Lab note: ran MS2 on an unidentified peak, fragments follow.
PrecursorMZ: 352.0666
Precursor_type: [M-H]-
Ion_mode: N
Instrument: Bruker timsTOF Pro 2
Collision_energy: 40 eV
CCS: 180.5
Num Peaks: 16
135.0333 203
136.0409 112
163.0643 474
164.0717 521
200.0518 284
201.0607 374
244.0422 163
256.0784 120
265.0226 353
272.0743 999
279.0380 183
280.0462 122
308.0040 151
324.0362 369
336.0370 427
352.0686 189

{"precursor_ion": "C16H15FNO5S-", "neutral_losses": "C2H4 (ethylene) to 324.0362", "formula": "C16H16FNO5S", "rdbe": "9", "smiles": "CCOC(=O)c1ccc(NS(=O)(=O)c2cc(F)ccc2OC)cc1"}
